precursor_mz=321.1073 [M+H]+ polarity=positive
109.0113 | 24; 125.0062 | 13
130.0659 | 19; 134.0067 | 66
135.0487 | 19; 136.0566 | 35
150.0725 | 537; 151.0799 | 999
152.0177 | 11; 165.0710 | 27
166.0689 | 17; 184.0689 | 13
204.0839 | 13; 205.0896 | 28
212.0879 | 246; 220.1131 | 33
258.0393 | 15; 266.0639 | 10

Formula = C16H17FN2O2S
Fragments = 212.0879 C14H11FN+; 150.0725 C9H9FN+; 136.0566 C8H7FN+
Rdbe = 9
Groups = aniline nitrogen; sulfonamide; benzene ring; aryl fluoride
Smiles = c1ccc2c(c1F)N(Cc1ccccc1S(N)(=O)=O)CCC2
Instrument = Bruker timsTOF Pro 2
Collision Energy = 40 eV
Ccs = 163.1
